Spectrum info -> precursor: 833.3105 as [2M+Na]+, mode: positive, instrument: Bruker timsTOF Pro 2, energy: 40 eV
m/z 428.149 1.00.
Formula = C22H20FN5O2
